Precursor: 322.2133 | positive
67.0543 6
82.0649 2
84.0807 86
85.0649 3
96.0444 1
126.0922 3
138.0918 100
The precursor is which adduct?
[M+H]+
Neutral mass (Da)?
321.2052
Formula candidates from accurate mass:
C14H28FN3O4 (-1.1 ppm), C17H27N3O3 (+2.4 ppm), C10H24FN9O2 (+7.2 ppm); 14 CHNOPSFCl formulas within 10 ppm
Which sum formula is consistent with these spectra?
C17H27N3O3
Formula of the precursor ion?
C17H28N3O3+
Report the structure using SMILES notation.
Cc1nccn1CC1CCCN1C(=O)CCOC1CCOCC1
MS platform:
Bruker timsTOF Pro 2
Collision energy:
60 eV
CCS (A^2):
166.4
